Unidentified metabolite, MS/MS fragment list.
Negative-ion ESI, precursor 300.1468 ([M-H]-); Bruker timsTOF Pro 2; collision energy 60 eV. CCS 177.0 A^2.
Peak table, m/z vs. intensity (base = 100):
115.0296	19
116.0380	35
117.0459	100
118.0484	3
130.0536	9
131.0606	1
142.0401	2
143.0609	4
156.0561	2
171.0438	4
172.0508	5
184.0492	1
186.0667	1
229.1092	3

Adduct [M-H]- -> M = 300.1468 + 1.0073 = 301.1541 Da
Formula: C15H19N5O2, +0.7 ppm, RDBE 9 (one of 23 candidates at 10 ppm).
Which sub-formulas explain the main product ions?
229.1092 C12H13N4O-, loss of C3H5NO
172.0508 C9H6N3O-, loss of C6H12N2O
117.0459 C7H5N2-, loss of C8H13N3O2
116.0380 C7H4N2-, loss of C8H14N3O2
115.0296 C7H3N2-, loss of C8H15N3O2
Solution: N-methyl-2-(4-{1H-pyrrolo[2,3-b]pyridine-6-carbonyl}piperazin-1-yl)acetamide (C15H19N5O2), SMILES CNC(=O)CN1CCN(C(=O)c2ccc3cc[nH]c3n2)CC1.
